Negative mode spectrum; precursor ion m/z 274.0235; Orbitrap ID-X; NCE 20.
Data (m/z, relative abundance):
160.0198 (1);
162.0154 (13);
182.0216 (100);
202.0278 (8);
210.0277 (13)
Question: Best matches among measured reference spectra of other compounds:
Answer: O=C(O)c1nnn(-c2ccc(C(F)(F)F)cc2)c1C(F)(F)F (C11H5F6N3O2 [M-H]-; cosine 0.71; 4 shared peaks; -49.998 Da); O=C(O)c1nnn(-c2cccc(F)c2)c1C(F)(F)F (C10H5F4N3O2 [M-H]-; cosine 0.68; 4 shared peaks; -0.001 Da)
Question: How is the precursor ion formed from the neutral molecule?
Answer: [M-H]-
Question: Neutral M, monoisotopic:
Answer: 275.0318
Question: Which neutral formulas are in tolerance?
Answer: C7H12ClF2N3O2S (+0.3 ppm), C12H15Cl2NS (+2.0 ppm), C8H2FN9O2 (-2.8 ppm), C10H5F4N3O2 (-3.7 ppm), C16H3F2N3 (+4.6 ppm); 19 CHNOPSFCl formulas within 5 ppm
Question: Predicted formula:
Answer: C10H5F4N3O2
Question: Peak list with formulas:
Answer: 210.0277 C9H3F3N3-
Question: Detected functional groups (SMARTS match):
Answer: carboxylic acid, benzene ring, trifluoromethyl, aryl fluoride
Question: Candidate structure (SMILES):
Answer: O=C(O)c1nnn(-c2ccccc2F)c1C(F)(F)F
